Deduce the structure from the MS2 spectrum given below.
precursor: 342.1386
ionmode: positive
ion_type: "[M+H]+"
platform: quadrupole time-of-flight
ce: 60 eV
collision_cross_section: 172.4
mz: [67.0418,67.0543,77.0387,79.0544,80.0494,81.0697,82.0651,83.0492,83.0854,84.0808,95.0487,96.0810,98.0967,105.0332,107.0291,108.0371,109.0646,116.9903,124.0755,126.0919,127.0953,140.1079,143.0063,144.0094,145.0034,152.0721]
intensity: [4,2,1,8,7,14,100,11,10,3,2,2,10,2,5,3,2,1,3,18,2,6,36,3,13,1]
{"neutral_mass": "341.1306", "precursor_ion": "C16H22ClFN3O2+", "fragments": "143.0063 C7H5ClF+; 126.0919 C7H12NO+; 98.0967 C6H12N+; 83.0854 C6H11+; 83.0492 C5H7O+; 82.0651 C5H8N+; 81.0697 C6H9+; 79.0544 C6H7+", "formula": "C16H21ClFN3O2", "smiles": "CNC(=O)CC1CCN(C(=O)NCc2ccc(Cl)cc2F)CC1"}
